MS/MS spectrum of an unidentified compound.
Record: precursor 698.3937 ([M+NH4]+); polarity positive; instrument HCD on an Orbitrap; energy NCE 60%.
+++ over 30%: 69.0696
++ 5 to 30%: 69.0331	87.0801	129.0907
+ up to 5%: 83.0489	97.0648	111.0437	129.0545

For [M+NH4]+ the neutral molecule weighs 698.3937 - 18.0338 = 680.3599.
Mass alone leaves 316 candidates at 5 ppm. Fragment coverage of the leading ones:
C38H45FN8O3 0.0 ppm, 100%
C30H46F6N8O3 +0.2 ppm, 100%
C32H56O15 -3.0 ppm, 100%
Tie-break: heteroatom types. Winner C32H56O15 (-3.0 ppm, RDBE 5); runner-up C38H45FN8O3 needs more element kinds.
Top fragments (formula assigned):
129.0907 C7H13O2+, loss of C25H47NO13
129.0545 C6H9O3+, loss of C26H51NO12
111.0437 C6H7O2+, loss of C26H53NO13
87.0801 C5H11O+, loss of C27H49NO14
83.0489 C5H7O+, loss of C27H53NO14
69.0696 C5H9+, loss of C27H51NO15
69.0331 C4H5O+, loss of C28H55NO14
Class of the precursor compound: Organic acids and derivatives > Peptidomimetics > Depsipeptides
Structure: CCC(C)C(OC(C)=O)C(=O)OC(C(=O)OC(C(=O)OC(C(=O)OCC(O)C(O)C(O)C(O)CO)C(C)CC)C(C)CC)C(C)CC (C32H56O15).
Spatial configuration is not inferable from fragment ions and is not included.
